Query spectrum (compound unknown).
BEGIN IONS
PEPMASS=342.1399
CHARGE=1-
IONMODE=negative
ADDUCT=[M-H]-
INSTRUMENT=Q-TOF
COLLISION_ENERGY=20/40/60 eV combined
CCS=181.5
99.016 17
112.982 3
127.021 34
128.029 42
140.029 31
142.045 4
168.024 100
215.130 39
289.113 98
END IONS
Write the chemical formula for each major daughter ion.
289.113 C14H17N4OS-; 168.024 C6H6N3OS-; 142.045 C5H8N3S-; 140.029 C5H6N3S-; 128.029 C4H6N3S-
Formula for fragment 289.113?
C14H17N4OS-
Which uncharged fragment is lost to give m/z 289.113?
C3H3N
Deduce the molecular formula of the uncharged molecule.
C17H21N5OS
How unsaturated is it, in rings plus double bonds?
10
Present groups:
amide, nitrile, thioether, benzene ring
Structure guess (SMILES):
CCc1nnc(SCC(=O)N(CCC#N)c2cc(C)cc(C)c2)[nH]1
